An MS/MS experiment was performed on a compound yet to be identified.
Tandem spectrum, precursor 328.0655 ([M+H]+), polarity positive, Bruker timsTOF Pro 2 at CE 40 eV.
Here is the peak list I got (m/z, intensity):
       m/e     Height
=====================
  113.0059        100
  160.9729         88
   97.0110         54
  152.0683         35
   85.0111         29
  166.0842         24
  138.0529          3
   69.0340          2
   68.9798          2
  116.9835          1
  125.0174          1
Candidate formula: C12H16F3NO2S2. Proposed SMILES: Cc1csc(S(=O)(=O)N2CC(C(F)(F)F)CCC2C)c1.
